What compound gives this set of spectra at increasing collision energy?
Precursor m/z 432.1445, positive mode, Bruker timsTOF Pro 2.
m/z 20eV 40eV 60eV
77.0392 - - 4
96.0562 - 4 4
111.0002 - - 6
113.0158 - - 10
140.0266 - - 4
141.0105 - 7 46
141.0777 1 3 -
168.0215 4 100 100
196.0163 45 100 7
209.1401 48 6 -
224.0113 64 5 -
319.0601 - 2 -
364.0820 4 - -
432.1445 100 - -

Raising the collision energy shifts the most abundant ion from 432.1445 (C20H23ClN5O4+) to 168.0215 (C8H7ClNO+).
ADDUCT: [M+H]+
FRAGMENTS: 224.0113 C10H7ClNO3+, 209.1401 C10H17N4O+, 196.0163 C9H7ClNO2+, 168.0215 C8H7ClNO+, 141.0105 C7H6ClO+
FORMULA: C20H22ClN5O4
SMILES: O=C(CN1C(=O)COc2ccc(Cl)cc21)Nc1cnn(CC(=O)NC2CCCC2)c1
